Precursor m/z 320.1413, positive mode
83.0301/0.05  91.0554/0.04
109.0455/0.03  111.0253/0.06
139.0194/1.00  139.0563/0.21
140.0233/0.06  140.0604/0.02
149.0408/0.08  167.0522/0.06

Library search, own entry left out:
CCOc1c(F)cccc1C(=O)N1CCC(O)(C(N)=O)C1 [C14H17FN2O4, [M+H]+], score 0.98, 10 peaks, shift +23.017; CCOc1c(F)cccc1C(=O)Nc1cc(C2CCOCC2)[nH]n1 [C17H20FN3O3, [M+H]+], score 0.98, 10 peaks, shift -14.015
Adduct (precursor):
[M+H]+
State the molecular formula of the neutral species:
C16H18FN3O3
Indicative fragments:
109.0455 = fluorobenzyl
What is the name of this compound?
5-[1-(2-ethoxy-3-fluorobenzoyl)pyrrolidin-3-yl]-3-methyl-1,2,4-oxadiazole
Best-matching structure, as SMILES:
CCOc1c(F)cccc1C(=O)N1CCC(c2nc(C)no2)C1
Instrument:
Bruker timsTOF Pro 2
Collision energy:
40 eV
CCS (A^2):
169.3
